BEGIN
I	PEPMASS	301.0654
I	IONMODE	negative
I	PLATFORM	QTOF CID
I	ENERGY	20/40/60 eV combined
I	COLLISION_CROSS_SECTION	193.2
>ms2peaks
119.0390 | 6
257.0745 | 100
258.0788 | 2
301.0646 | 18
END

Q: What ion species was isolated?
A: [M-H]-
Q: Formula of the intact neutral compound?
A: C15H14N2O3S
Q: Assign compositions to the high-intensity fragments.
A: 257.0745 C14H13N2OS-, 119.0390 C7H5NO-
Q: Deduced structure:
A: c1(C(NC(=O)c2ccc(C(=O)O)cc2)C2CC2)nccs1
